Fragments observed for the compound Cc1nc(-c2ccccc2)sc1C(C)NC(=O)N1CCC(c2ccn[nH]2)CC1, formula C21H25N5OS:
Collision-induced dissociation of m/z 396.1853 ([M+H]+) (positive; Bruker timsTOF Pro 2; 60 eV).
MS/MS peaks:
Tall (> 30 %) | 99.0267, 135.0918 [C8H11N2+], 176.0527 [C10H10NS+], 202.0688 [C12H12NS+]
Medium (5–30 %) | 65.0390 [C5H5+], 81.0453 [C4H5N2+], 97.0111, 104.0492 [C7H6N+], 107.0605 [C6H7N2+], 175.0449 [C10H9NS+], 178.0979 [C9H12N3O+], 201.0467 [C11H9N2S+], 204.0640, 245.0742 [C13H13N2OS+]
Short (≤ 5 %) | 80.0496 [C5H6N+], 91.0545, 95.0601 [C5H7N2+], 108.0810 [C7H10N+], 120.0678 [C7H8N2+], 121.0761 [C7H9N2+]
